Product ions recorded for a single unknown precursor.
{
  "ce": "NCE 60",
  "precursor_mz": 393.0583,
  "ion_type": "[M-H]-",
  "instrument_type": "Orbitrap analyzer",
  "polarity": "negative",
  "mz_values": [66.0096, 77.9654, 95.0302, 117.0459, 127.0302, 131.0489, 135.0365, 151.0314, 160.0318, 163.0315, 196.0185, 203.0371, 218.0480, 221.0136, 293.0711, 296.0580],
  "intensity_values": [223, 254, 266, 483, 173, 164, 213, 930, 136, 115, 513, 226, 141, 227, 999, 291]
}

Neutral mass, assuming [M-H]-: 393.0583 + 1.0073 = 394.0656 Da.
Neutral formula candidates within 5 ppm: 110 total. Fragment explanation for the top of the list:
C13H14F3N4O5P +0.5 ppm, 95%
C19H15N4O2PS +0.6 ppm, 95%
C15H12F2N6O3S -1.0 ppm, 100%
C10H13ClF2N10OS +1.2 ppm, 95%
Discriminating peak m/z 77.9654: C15H12F2N6O3S explains as NO2S-; C13H14F3N4O5P has no candidate.
On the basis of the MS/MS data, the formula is C15H12F2N6O3S (-1.0 ppm; 12 rings and double bonds).
Product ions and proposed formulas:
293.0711 C15H8FN5O-, loss of FH3NO2S
221.0136 C8H5N4O2S-, loss of C7H6F2N2O
95.0302 C6H4F-, loss of C9H7FN6O3S
77.9654 NO2S-, loss of C15H11F2N5O
66.0096 C2N3-, loss of C13H11F2N3O3S
Cleavage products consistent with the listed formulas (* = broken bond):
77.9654 *S(N)(=O)=O
The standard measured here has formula C15H12F2N6O3S and structure Nc1nc(Nc2ccc(S(N)(=O)=O)cc2)nn1C(=O)c1c(F)cccc1F.
Isomers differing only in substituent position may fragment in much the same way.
